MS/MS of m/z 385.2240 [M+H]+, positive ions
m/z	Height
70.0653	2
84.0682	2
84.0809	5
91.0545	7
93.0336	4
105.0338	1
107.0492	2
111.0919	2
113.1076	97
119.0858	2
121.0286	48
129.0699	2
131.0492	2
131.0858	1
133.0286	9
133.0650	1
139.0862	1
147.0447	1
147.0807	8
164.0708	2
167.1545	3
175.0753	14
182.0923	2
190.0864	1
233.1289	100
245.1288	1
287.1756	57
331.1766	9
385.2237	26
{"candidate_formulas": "C21H28N4O3 (+1.5 ppm), C21H36O2S2 (+2.7 ppm), C18H32N4O3S (-7.3 ppm), C21H33FO3S (+8.5 ppm), C11H32N10OS2 (-9.0 ppm); 58 CHNOPSFCl formulas within 10 ppm", "formula": "C21H28N4O3", "groups": "amide; tertiary amine; benzene ring; piperazine", "smiles": "CCc1noc(C(C)N2CCN(C(=O)c3ccccc3OCC3CC3)CC2)n1", "instrument": "Bruker timsTOF Pro 2", "collision_energy": "20/40/60 eV combined", "ccs": "195.3"}
